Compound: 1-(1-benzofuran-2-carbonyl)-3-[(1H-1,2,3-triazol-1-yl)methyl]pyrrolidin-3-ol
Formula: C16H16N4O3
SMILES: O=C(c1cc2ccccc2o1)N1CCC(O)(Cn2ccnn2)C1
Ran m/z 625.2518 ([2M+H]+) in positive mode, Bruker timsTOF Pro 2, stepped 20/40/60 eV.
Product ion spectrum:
Dominant [30-100%]: [313.1308 [C16H17N4O3+],145.0292 [C9H5O2+]]
Intermediate [5-30%]: [162.0557 [C9H8NO2+]]
Minor [0-5%]: [214.0869 [C13H12NO2+],230.0823 [C13H12NO3+],226.0864 [C14H12NO2+],285.1248,195.0886 [C8H11N4O2+]]
